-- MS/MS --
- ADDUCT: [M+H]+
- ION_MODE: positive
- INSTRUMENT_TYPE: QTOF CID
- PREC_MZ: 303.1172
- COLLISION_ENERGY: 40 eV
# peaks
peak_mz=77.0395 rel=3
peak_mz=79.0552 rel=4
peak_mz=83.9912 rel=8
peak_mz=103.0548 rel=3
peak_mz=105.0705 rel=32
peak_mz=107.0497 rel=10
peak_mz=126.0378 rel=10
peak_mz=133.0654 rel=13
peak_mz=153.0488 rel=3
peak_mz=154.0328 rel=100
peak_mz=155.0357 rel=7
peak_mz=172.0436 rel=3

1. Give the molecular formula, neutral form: C16H18N2O2S
2. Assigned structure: CC(C)c1nc(C(=O)NC2COc3ccccc3C2)cs1
